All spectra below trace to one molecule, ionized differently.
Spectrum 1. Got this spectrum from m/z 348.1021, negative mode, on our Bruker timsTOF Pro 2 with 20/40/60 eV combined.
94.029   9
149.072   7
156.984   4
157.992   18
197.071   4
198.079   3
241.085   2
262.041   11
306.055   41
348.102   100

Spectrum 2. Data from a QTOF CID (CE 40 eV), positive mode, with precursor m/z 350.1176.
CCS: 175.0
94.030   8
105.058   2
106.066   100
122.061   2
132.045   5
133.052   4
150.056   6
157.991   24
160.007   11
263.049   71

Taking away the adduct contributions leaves 349.1094 from 348.1021 as [M-H]-, 349.1103 from 350.1176 as [M+H]+.
Proposed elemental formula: C16H19N3O4S. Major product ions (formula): from the [M+H]+ precursor, 263.049 C12H11N2O3S+, 160.007 C5H6NO3S+, 157.991 C5H4NO3S+, 106.066 C7H8N+, 94.030 C5H4NO+. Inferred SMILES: n1cc(S(=O)(=O)Nc2ccc(CC(N)=O)cc2)ccc1OC(C)C. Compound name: 2-{4-[6-(propan-2-yloxy)pyridine-3-sulfonamido]phenyl}acetamide.
